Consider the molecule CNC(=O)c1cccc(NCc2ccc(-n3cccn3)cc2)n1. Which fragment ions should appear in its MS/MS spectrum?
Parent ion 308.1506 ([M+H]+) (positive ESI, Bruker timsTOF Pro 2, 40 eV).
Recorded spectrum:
103.055 3
127.055 4
128.062 9
130.066 11
157.077 100 C10H9N2+
CCS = 174.4
